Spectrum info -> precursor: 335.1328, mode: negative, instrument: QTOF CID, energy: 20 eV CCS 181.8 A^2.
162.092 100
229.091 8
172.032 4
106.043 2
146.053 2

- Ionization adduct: [M-H]-
- Formula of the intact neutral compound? C16H18F2N4O2
- Elemental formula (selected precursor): C16H17F2N4O2-
- Give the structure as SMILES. CC1COc2ccccc2CN1C(=O)Nc1cnn(CC(F)F)c1
